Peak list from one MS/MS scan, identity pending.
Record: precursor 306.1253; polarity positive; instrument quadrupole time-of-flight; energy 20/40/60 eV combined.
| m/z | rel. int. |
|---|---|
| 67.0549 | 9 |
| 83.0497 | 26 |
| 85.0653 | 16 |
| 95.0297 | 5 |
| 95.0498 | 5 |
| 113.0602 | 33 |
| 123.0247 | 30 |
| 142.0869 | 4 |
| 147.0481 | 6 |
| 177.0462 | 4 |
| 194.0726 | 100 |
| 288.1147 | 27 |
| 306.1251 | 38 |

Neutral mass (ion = [M+H]+): 306.1253 - 1.0073 = 305.1180 Da.
Accurate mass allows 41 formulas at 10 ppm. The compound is C15H16FN3O3 (+1.5 ppm, 9 rings plus double bonds).
Main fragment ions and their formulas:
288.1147 C15H15FN3O2+, loss of water (H2O)
194.0726 C9H9FN3O+, loss of C6H8O2
113.0602 C6H9O2+, loss of C9H8FN3O
95.0297 C6H4F+, loss of C9H13N3O3
85.0653 C5H9O+, loss of C10H8FN3O2
83.0497 C5H7O+, loss of C10H10FN3O2
67.0549 C5H7+, loss of C10H10FN3O3
Assign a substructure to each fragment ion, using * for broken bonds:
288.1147 *CC(CC(*)C)C(=O)NCc1noc(-c2ccccc2F)n1
194.0726 *NCc1noc(-c2ccccc2F)n1
113.0602 *C(=O)C1COC(C)C1
95.0297 *c1ccccc1F
These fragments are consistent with N-{[5-(2-fluorophenyl)-1,2,4-oxadiazol-3-yl]methyl}-5-methyloxolane-3-carboxamide, C15H16FN3O3 (CC1CC(C(=O)NCc2noc(-c3ccccc3F)n2)CO1).
